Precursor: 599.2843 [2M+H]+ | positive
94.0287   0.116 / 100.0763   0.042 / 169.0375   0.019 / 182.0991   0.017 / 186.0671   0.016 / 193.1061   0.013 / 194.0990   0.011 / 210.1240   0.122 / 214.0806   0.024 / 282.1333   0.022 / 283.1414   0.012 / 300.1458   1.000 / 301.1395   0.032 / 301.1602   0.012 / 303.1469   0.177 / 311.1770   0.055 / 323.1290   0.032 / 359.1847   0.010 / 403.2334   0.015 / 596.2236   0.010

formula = C15H17N5O2
groups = alcohol; benzene ring; pyrimidine
smiles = C(C(O)C(C)C)n1cnc2c(nnn2-c2ccccc2)c1=O
instrument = Bruker timsTOF Pro 2
collision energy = 40 eV
ccs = 239.9
